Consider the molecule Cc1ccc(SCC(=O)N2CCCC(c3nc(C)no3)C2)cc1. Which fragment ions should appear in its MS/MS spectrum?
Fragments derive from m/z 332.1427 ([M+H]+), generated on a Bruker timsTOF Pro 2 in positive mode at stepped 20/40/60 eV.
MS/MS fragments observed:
82.065 76 C5H8N+
84.081 100 C5H10N+
91.055 48 C7H7+
93.071 35 C7H9+
95.061 28 C5H7N2+
112.076 37 C6H10NO+
125.072 30 C6H9N2O+
137.043 373 C8H9S+
139.087 429 C7H11N2O+
151.087 32 C8H11N2O+
168.114 999 C8H14N3O+
332.143 528 C17H22N3O2S+
